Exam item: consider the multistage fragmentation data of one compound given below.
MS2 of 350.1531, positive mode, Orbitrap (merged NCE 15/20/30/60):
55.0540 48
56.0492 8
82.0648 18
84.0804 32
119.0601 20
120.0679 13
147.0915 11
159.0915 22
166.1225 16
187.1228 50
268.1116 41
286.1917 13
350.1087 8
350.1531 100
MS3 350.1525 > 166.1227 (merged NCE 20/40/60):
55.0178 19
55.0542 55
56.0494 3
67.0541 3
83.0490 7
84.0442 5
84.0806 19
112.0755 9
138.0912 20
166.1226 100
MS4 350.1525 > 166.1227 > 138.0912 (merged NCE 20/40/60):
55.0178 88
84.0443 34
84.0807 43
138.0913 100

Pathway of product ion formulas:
C17H24N3O3S+ -(C7H8N2O2S)-> C10H16NO+ -(C2H4)-> C8H12NO+
- What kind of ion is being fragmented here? [M+H]+
- What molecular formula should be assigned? C17H23N3O3S
- Identify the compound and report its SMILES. CN1c2ccccc2N(C2CCN(C(=O)C3CCC3)CC2)S1(=O)=O
